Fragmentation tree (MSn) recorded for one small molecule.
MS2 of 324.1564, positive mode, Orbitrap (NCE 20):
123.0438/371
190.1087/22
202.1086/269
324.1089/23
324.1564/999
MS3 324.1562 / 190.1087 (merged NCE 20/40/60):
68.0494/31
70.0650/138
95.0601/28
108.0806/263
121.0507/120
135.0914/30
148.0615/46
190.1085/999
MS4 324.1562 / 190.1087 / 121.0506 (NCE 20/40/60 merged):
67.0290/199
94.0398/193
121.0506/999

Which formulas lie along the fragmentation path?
C16H18N7O+, minus C7H6N2O gives C9H12N5+, minus C4H7N gives C5H5N4+
Question: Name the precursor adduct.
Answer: [M+H]+
Question: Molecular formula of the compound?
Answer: C16H17N7O
Question: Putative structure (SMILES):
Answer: O=C(NCc1nnc2ccc(N3CCCC3)nn12)c1ccncc1
